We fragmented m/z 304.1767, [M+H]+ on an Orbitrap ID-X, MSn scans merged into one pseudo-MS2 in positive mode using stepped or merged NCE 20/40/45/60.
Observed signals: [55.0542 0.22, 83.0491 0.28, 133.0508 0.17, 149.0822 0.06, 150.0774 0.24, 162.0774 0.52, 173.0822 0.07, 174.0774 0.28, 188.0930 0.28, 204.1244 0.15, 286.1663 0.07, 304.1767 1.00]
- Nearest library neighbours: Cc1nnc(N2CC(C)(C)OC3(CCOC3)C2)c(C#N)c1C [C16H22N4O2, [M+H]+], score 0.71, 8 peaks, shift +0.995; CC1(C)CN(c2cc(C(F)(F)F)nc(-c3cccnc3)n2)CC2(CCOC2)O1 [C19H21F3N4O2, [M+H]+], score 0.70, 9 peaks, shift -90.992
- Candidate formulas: C15H21N5O2 (-0.3 ppm), C15H29NOS2 (+1.2 ppm), C10H22ClN9 (+2.5 ppm), C10H24F3N5S (-3.4 ppm), C12H22FN5O3 (-4.1 ppm); 9 CHNOPSFCl formulas within 5 ppm
- Proposed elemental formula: C15H21N5O2
- Which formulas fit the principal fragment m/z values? 174.0774 C8H8N5+, 162.0774 C7H8N5+, 83.0491 C5H7O+
- Assigned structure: Cn1ncc2c(N3CC(C)(C)OC4(CCOC4)C3)ncnc21
